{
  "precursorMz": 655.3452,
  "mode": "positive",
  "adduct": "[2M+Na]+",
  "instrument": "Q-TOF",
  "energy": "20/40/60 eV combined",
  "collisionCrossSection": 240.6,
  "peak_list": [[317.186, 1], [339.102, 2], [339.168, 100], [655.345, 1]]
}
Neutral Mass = 316.1787
Formula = C18H24N2O3
Precursor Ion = C36H48N4NaO6+
Fragments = 339.168 C18H24N2NaO3+
